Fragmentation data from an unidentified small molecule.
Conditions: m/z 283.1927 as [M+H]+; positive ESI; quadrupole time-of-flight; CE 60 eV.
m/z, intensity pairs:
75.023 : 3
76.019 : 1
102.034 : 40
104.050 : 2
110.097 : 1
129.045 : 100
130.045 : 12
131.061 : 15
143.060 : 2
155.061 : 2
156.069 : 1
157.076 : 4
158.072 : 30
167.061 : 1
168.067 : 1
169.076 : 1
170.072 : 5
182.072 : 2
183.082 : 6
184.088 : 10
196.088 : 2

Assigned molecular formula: C17H22N4
Structural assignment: c1ccc2nc(N3CCC(N4CCCC4)CC3)cnc2c1
What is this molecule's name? 2-[4-(pyrrolidin-1-yl)piperidin-1-yl]quinoxaline
